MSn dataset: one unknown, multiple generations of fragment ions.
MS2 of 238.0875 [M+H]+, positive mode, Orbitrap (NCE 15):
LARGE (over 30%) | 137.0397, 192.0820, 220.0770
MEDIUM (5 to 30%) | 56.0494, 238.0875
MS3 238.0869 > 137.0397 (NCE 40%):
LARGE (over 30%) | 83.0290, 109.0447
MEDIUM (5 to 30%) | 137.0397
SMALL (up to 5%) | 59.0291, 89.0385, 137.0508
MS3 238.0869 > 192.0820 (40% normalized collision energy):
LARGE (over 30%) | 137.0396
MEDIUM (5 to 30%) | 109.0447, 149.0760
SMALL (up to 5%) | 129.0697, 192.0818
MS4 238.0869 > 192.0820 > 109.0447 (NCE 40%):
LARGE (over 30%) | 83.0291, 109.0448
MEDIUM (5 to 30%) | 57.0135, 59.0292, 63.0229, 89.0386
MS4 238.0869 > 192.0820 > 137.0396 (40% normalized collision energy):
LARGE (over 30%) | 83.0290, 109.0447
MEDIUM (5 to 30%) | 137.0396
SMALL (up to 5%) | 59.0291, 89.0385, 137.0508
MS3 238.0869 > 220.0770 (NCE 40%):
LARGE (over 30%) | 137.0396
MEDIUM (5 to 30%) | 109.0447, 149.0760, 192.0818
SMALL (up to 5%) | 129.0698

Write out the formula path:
C12H13FNO3+ -(C4H7NO2)-> C8H6FO+
C12H13FNO3+ -(CH2O2)-> C11H11FNO+ -(C4H5NO)-> C7H6F+
C12H13FNO3+ -(CH2O2)-> C11H11FNO+ -(C3H5N)-> C8H6FO+
C12H13FNO3+ -(H2O)-> C12H11FNO2+
- Formula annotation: C12H12FNO3
- SMILES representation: Cc1ccc(F)c(C(=O)NC2(C(=O)O)CC2)c1
